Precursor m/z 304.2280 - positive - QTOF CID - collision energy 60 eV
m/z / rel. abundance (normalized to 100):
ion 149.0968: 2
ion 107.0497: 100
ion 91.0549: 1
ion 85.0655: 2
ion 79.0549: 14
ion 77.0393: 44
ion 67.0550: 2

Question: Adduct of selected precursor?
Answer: [M+H]+
Question: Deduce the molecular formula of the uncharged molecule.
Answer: C19H29NO2
Question: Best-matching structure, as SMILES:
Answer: CC(C)Oc1cccc(CNC2CCOC3(CCCC3)C2)c1
